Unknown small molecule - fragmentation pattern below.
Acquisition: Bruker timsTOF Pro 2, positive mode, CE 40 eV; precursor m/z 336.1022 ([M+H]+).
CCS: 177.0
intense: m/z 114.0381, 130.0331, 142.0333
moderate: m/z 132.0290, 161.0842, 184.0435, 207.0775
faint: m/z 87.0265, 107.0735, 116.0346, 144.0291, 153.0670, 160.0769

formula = C15H17N3O4S
name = 3-(4,5-dimethyl-2-oxo-2,3-dihydro-1,3-thiazol-3-yl)-N-methyl-N-(3-nitrophenyl)propanamide
smiles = Cc1sc(=O)n(CCC(=O)N(C)c2cccc([N+](=O)[O-])c2)c1C
